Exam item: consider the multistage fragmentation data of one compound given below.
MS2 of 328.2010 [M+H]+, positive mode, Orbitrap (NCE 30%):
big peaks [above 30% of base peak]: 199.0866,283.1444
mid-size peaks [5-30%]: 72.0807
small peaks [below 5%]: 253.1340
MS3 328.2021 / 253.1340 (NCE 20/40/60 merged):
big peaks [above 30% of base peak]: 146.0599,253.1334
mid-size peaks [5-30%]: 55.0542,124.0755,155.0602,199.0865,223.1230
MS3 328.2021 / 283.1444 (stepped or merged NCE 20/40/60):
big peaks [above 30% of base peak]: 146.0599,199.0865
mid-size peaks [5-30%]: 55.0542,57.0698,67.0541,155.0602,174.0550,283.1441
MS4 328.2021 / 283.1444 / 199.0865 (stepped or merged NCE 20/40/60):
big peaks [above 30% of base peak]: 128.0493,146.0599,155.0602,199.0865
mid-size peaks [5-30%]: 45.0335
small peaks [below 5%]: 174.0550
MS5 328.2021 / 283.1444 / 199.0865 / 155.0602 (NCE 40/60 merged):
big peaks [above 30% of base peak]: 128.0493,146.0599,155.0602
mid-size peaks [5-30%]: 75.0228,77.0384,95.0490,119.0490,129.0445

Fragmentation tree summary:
C19H26N3O2+, minus C3H9NO gives C16H17N2O+
C19H26N3O2+, minus C2H7N gives C17H19N2O2+, minus C5H8O gives C12H11N2O+, minus C2H4O gives C10H7N2+
{"formula": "C19H25N3O2", "smiles": "CN(C)CCN(C(=O)c1ccc2ccccc2n1)C1CCOCC1"}
